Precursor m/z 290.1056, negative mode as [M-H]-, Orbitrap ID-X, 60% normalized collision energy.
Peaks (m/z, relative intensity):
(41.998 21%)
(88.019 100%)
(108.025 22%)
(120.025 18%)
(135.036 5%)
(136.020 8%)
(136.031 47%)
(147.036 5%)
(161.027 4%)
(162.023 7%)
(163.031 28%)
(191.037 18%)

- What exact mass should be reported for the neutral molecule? 291.1132
- Ion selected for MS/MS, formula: C13H13FN5O2-
- Interpreted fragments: 191.037 C8H4FN4O-; 161.027 C7H2FN4-; 136.031 C6H3FN3-; 41.998 CNO-
- How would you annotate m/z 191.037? C8H4FN4O-
- Neutral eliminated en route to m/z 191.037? C5H9NO
- Informative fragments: 41.998 = cyanate
- Predicted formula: C13H14FN5O2
- how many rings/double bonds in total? 9
- Functional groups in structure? amide; benzene ring; pyrrolidine; aryl fluoride
- Structural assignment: O=C(NCC(=O)N1CCCC1)c1cc(F)cc2n[nH]nc12
